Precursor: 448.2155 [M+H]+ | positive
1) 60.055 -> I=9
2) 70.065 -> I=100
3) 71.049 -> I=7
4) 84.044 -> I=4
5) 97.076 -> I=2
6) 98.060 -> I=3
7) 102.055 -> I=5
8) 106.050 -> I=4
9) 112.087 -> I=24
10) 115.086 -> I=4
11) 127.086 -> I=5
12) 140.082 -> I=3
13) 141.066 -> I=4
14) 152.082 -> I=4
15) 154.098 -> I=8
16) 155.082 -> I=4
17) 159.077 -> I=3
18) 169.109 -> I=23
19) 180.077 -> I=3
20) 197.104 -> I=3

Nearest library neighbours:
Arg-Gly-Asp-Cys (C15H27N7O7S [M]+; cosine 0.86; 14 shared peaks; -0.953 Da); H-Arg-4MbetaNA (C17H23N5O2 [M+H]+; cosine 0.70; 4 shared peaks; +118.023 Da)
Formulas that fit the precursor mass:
C13H29F3N9O3P (-0.2 ppm), C14H29ClF3N9O2 (-0.6 ppm), C16H29N7O8 (+1.0 ppm), C25H29N5OS (-2.4 ppm), C19H34ClN5O3S (+2.5 ppm); 66 CHNOPSFCl formulas within 5 ppm
Determine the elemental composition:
C16H29N7O8
Predicted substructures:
carboxylic acid; amide; alcohol; primary amine; guanidine
Q: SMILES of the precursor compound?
NC(N)=NCCCC(N)C(=O)NCC(=O)NC(CCC(=O)O)C(=O)NC(CO)C(=O)O
Title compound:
Arg-gly-glu-ser
Instrument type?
Orbitrap ID-X
Which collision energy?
60% (normalized)
